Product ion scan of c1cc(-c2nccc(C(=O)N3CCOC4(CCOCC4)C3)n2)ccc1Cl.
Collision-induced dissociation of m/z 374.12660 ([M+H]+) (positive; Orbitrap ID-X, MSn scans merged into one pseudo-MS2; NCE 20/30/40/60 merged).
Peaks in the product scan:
over 30%: [189.02128 [C10H6ClN2+]	260.05841 [C13H11ClN3O+]]
5 to 30%: [41.03860 [C3H5+]	44.04938 [C2H6N+]	45.03347 [C2H5O+]	67.05399 [C5H7+]	69.06960 [C5H9+]	97.06449 [C6H9O+]	111.06760 [C6H9NO+]	129.01000	138.01037	139.00562	140.10675 [C8H14NO+]	162.01037	189.04793	191.03712 [C10H8ClN2+]	216.03232 [C11H7ClN3+]	278.06903 [C13H13ClN3O2+]	374.12607 [C19H21ClN3O3+]]
